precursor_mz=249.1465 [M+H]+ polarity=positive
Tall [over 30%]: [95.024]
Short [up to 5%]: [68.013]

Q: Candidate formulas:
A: C8H17FN6O2 (-1.9 ppm), C11H16N6O (+2.7 ppm), C6H16F4N6 (+7.9 ppm), C15H20O3 (-8.1 ppm); 11 CHNOPSFCl formulas within 10 ppm
Q: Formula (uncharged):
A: C11H16N6O
Q: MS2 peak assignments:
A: 95.024 C4H3N2O+
Q: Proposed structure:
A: Cc1nc(NC(=O)c2cnn(CC(C)C)c2)n[nH]1
Q: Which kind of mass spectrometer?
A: Bruker timsTOF Pro 2
Q: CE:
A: 60 eV
Q: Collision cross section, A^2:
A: 161.2
